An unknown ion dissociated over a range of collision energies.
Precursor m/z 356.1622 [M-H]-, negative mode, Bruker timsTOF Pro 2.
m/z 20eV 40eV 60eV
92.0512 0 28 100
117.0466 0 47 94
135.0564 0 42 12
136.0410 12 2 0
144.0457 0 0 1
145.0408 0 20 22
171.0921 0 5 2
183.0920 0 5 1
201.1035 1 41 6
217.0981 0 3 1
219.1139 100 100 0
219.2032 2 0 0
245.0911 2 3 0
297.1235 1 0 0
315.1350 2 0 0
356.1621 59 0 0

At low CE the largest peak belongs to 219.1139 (C12H15N2O2-); by high CE, 92.0512 (C6H6N-) is largest.
- what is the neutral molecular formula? C19H23N3O4
- Structure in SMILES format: Cc1noc(C)c1CC(=O)Nc1ccccc1C(=O)NCC1CCCO1
- Which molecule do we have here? 2-[2-(3,5-dimethyl-1,2-oxazol-4-yl)acetamido]-N-[(oxolan-2-yl)methyl]benzamide
